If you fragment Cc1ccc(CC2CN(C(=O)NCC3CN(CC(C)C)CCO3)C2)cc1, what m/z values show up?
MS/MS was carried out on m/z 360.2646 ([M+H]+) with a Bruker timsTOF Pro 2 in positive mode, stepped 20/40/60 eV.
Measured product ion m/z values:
major, over 30%: 199.1451 [C10H19N2O2+] | moderate, 5 to 30%: 98.0608 [C5H8NO+],105.0704 [C8H9+],130.0782 [C10H10+],143.0830 [C6H11N2O2+],145.1016 [C11H13+],162.1281 [C11H16N+] | minor, up to 5%: 115.0550 [C9H7+],128.0625 [C10H8+],129.0700 [C10H9+],154.1231 [C9H16NO+],360.2652 [C21H34N3O2+]
